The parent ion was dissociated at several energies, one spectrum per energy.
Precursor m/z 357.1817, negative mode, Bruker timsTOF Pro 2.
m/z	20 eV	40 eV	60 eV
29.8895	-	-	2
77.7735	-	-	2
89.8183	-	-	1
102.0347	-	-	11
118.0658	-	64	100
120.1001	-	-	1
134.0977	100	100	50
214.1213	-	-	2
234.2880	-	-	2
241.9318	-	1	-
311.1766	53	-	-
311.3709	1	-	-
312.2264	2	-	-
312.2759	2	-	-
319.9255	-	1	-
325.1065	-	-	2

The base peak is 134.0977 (C9H12N-) when the collision energy is low and 118.0658 (C8H8N-) when it is high.
Q: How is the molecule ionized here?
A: [M+HCOO]-
Q: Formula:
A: C19H24N2O2
Q: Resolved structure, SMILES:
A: COc1ccc(CCNC(=O)C(c2ccncc2)C(C)C)cc1
